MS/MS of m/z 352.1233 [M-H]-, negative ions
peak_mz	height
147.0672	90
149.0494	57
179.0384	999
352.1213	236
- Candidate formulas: C18H19N5OS (-1.3 ppm), C14H25Cl2F4N (+1.6 ppm), C20H20ClN3O (+3.1 ppm), C10H23F3N3O5P (-6.1 ppm), C13H25FN3O3PS (-9.2 ppm); 67 CHNOPSFCl formulas within 10 ppm
- Which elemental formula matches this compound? C18H19N5OS
- Translate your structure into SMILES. Cn1ncc2c(SCC(=O)NC3CCCc4ccccc43)ncnc21
- Which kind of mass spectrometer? Bruker timsTOF Pro 2
- CE: 20 eV
- Collision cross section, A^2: 182.8
